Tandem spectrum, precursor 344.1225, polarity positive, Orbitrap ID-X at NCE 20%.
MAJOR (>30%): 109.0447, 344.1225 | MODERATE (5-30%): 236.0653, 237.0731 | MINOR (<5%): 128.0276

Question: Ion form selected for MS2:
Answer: [M+H]+
Question: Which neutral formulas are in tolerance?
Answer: C18H18FN3OS (-0.7 ppm), C12H26ClN3O2S2 (-0.8 ppm), C15H16F3N3O3 (+2.5 ppm), C21H17N3S (+2.6 ppm), C13H21N5O2S2 (+4.5 ppm); 37 CHNOPSFCl formulas within 5 ppm
Question: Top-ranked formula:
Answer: C18H18FN3OS
Question: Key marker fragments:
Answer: 109.0447 = fluorobenzyl
Question: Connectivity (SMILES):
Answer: Cc1ccccc1OCc1nnc(SCc2ccc(F)cc2)n1C
Question: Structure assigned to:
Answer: 3-[(4-fluorobenzyl)sulfanyl]-4-methyl-5-[(2-methylphenoxy)methyl]-4H-1,2,4-triazole
